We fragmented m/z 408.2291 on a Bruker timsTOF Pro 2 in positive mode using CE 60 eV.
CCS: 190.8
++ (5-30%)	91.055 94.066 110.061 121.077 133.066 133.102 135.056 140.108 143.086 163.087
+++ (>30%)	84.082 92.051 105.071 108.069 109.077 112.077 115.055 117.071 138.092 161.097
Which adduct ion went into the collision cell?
[M+H]+
Determine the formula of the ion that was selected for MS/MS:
C24H30N3O3+
Annotate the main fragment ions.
161.097 C11H13O+, 117.071 C9H9+, 109.077 C6H9N2+
Telltale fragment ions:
91.055 = benzyl/tropylium; 84.082 = tetrahydropyridinium (piperidine type)
So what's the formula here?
C24H29N3O3
From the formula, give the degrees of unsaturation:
12
Which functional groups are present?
amide, benzene ring, pyridine, piperidine
Tentative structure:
Cc1ccc(NC(=O)C2CCCN(C(=O)C(C)Oc3ccc4c(c3)CCC4)C2)nc1
Common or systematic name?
1-[2-(2,3-dihydro-1H-inden-5-yloxy)propanoyl]-N-(5-methylpyridin-2-yl)piperidine-3-carboxamide
